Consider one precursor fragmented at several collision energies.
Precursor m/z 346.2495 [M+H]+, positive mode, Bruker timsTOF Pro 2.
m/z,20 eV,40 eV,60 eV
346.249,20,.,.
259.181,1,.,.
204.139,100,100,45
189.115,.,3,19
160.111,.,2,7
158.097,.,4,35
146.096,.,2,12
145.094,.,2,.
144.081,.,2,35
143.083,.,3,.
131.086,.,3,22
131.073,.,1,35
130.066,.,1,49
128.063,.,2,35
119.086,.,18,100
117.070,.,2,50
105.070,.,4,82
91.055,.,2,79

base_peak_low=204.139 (C13H18NO+); base_peak_high=119.086 (C9H11+)
Base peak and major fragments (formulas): 204.139 C13H18NO+, 189.115 C12H15NO+, 158.097 C11H12N+, 146.096 C10H12N+, 144.081 C10H10N+, 131.086 C10H11+, 131.073 C9H9N+, 130.066 C9H8N+. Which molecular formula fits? C20H31N3O2. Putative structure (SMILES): Cc1ccc(C(CN2CCOCC2)NCC(=O)NC2CCCC2)cc1.
